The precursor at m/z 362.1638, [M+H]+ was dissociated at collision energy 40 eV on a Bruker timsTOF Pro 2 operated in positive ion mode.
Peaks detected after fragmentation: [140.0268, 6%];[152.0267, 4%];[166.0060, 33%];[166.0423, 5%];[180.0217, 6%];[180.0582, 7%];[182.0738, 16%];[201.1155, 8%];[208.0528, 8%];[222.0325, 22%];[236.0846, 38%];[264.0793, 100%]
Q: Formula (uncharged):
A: C19H24ClN3O2
Q: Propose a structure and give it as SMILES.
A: CC(C)(C)c1noc(CCC(=O)N2CCCCc3c(Cl)cccc32)n1
